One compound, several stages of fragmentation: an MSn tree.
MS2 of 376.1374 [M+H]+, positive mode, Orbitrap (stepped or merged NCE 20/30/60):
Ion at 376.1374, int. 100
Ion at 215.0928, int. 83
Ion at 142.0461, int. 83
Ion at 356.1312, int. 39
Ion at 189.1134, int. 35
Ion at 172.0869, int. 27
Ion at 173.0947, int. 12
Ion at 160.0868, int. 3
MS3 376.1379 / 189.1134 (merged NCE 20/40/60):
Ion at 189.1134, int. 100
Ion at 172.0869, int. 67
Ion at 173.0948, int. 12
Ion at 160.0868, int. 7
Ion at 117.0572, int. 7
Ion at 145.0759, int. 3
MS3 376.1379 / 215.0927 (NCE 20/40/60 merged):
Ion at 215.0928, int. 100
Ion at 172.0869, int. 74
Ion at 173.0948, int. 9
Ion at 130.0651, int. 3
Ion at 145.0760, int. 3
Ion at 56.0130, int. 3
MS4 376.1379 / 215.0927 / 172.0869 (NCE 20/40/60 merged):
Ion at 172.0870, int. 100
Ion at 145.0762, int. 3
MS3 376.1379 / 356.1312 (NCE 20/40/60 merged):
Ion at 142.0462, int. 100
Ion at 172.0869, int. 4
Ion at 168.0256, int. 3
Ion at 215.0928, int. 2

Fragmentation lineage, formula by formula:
C18H17F3N5O+, minus C8H4F3NO gives C10H13N4+
C18H17F3N5O+, minus C7H6F3N gives C11H11N4O+, minus CHNO gives C10H10N3+
C18H17F3N5O+, minus FH gives C18H16F2N5O+
1. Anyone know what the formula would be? C18H16F3N5O
2. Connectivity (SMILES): Cn1nc(-c2cccnc2)cc1CNC(=O)Nc1ccc(C(F)(F)F)cc1
